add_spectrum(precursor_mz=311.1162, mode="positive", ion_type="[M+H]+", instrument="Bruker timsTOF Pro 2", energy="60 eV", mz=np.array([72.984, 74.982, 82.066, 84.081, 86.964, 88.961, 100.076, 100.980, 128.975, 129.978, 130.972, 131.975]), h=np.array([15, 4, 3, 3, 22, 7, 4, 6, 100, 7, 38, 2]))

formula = C15H19ClN2O3
smiles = O=C(c1ccoc1Cl)N1CCCC(N2CCCCC2=O)C1
